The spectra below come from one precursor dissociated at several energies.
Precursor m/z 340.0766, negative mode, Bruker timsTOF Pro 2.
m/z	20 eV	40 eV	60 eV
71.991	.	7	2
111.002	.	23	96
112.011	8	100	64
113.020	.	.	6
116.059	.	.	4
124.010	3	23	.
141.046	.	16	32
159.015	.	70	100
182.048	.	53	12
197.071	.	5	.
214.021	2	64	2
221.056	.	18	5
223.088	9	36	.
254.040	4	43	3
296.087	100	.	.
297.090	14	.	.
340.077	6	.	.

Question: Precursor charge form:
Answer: [M-H]-
Question: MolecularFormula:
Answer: C17H15N3O3S
Question: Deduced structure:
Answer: C=CCn1cc(C(=O)NCc2nc(C(=O)O)cs2)c2ccccc21
